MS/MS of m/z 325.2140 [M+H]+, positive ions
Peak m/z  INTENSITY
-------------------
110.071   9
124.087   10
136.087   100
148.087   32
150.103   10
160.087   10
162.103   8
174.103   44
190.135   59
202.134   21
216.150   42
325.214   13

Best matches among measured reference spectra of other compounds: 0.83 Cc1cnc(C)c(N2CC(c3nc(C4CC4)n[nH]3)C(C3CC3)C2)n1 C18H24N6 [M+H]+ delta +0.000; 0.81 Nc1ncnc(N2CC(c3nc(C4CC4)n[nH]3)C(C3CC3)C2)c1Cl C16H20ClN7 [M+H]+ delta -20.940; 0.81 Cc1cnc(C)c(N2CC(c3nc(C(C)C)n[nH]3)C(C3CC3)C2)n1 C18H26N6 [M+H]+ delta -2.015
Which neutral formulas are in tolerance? C18H24N6 (+1.5 ppm), C17H28F4O (-2.8 ppm), C15H30F2N2OS (+6.3 ppm), C16H34Cl2N2 (-9.8 ppm); 24 CHNOPSFCl formulas within 10 ppm
Formula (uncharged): C18H24N6
Identify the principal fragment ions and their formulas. 216.150 C13H18N3+, 190.135 C11H16N3+, 174.103 C10H12N3+, 148.087 C8H10N3+, 136.087 C7H10N3+
Annotated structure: [nH]1nc(C2CC2)nc1C1CN(c2ncc(C)c(C)n2)CC1C1CC1
Which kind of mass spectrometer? Bruker timsTOF Pro 2
Which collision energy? 40 eV
Collision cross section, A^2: 185.6
